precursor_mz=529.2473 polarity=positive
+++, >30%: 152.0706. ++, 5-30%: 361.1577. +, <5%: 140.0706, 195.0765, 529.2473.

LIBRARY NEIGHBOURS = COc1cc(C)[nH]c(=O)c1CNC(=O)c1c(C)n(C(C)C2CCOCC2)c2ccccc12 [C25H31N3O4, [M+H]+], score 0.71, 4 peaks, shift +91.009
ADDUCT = [M+H]+
FORMULA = C27H36N4O5S
CLASS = Organoheterocyclic compounds > Indoles and derivatives > Indolecarboxylic acids and derivatives
SMILES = CCS(=O)(=O)N1CCC(C(C)n2c(C)c(C(=O)NCc3c(OC)cc(C)[nH]c3=O)c3ccccc32)CC1
INSTRUMENT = Orbitrap ID-X
COLLISION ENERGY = NCE 20%
